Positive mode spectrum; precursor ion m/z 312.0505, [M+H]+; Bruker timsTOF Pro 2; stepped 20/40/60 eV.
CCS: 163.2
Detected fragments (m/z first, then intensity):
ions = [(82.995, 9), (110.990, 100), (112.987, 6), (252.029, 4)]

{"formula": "C14H11F2NO3S", "rdbe": "9", "groups": "ester, amide, methoxy, benzene ring, thiophene, aryl fluoride", "smiles": "COC(=O)C(NC(=O)c1ccsc1)c1cc(F)ccc1F"}
